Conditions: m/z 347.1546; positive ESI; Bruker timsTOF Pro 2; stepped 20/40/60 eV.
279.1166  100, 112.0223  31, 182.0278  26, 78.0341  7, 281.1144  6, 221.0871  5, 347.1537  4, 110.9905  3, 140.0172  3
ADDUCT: [M+H]+
CANDIDATE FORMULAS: C15H16F2N8 (+2.1 ppm), C17H22N4O2S (+2.8 ppm), C15H24FN2O4P (+4.5 ppm), C10H23FN4O8 (-7.7 ppm), C11H27ClN4O4S (+9.2 ppm); 69 CHNOPSFCl formulas within 10 ppm
FORMULA: C17H22N4O2S
SMILES: CC(=O)NCc1ccc(C(=O)N2CCCCC2Cn2cccn2)s1
NAME: N-[(5-{2-[(1H-pyrazol-1-yl)methyl]piperidine-1-carbonyl}thiophen-2-yl)methyl]acetamide
